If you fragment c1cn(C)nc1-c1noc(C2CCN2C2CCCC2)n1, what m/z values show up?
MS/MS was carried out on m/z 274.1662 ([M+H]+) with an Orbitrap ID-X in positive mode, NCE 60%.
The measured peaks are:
- major (>30%): 56.0493,69.0696
- moderate (5-30%): 124.1118
- minor (<5%): 41.0385
